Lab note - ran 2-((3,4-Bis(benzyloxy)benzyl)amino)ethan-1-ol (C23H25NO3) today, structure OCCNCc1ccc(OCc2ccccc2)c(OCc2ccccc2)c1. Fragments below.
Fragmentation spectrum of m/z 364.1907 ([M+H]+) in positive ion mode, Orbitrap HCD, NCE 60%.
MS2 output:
91.0540 (100), 123.0438 (3), 153.0698 (2), 165.0699 (8), 166.0777 (18), 179.0856 (3), 181.1012 (10)
